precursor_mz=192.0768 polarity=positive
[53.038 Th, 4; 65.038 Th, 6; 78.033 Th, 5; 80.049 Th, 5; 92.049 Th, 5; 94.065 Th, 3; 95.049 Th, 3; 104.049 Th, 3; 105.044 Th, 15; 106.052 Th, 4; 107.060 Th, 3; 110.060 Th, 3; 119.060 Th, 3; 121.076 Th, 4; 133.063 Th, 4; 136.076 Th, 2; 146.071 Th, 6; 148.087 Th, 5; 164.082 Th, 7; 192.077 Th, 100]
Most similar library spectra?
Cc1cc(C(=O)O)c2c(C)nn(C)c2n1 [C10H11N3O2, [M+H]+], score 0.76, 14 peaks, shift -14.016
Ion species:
[M+H]+
What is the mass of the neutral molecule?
191.0695
Best-fit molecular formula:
C9H9N3O2
SMILES:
Cc1cc(C(=O)O)c2cnn(C)c2n1
MS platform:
Orbitrap ID-X
CE:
stepped or merged NCE 20/45/60
